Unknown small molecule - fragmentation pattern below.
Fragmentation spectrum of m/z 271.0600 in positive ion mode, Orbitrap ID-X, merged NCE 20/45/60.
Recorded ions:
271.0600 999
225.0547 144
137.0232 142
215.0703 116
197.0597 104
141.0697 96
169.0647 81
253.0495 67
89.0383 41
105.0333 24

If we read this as [M+H]+, the neutral should be 271.0600 - 1.0073 = 270.0527 Da.
Neutral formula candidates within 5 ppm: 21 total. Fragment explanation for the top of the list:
C15H10O5 -0.4 ppm, 100%
C13H12F2O2S +0.4 ppm, 87%
C7H12ClFN4O4 -1.4 ppm, 75%
Highest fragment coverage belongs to C15H10O5, which deviates by -0.4 ppm and has RDBE 11.
Observed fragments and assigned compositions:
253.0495 C15H9O4+, loss of water (H2O)
225.0547 C14H9O3+, loss of CH2O2
Which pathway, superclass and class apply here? Shikimates and Phenylpropanoids; Isoflavonoids
Occurs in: Streptomyces avermitilis, Dalbergia odorifera and others
We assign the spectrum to 3',4',7-Trihydroxyisoflavone, formula C15H10O5, SMILES O=c1c(-c2ccc(O)c(O)c2)coc2cc(O)ccc12.
